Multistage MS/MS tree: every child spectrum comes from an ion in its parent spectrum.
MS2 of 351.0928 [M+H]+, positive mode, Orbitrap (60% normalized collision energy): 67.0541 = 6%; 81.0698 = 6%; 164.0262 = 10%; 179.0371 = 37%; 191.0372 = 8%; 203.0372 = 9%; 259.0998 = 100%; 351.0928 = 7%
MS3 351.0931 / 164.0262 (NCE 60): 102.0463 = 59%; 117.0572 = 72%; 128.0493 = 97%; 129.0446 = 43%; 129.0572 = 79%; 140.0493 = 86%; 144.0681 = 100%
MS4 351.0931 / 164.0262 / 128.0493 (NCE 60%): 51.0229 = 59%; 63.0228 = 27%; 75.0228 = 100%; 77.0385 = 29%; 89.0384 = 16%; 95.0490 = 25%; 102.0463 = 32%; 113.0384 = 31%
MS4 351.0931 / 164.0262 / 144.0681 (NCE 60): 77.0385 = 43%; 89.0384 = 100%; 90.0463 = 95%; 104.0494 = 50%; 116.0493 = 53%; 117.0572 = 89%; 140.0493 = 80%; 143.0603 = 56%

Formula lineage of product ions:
C17H20ClN2O2S+, minus C8H13NO2S gives C9H7ClN+, minus ClH gives C9H6N+
1. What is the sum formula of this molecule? C17H19ClN2O2S
2. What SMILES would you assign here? O=S1(=O)CCC2(CCCN(c3ccnc4cc(Cl)ccc34)C2)C1
